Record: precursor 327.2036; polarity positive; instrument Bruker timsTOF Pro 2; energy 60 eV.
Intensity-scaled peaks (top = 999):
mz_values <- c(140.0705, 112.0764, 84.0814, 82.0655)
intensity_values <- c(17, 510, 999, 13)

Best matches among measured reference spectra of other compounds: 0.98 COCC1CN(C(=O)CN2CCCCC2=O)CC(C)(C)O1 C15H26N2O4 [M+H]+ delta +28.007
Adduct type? [M+H]+
Which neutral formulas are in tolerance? C16H22N8 (-1.3 ppm), C15H26N4O4 (+2.8 ppm), C9H27N8O3P (+6.0 ppm), C12H30N4O4S (-7.5 ppm), C17H30ClF3 (-7.6 ppm); 24 CHNOPSFCl formulas within 10 ppm
Identify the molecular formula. C15H26N4O4
What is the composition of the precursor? C15H27N4O4+
Exercise: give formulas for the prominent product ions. 112.0764 C6H10NO+; 84.0814 C5H10N+
Please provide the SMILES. CN(CC(N)=O)CC1CN(C(=O)CN2CCCCC2=O)CCO1
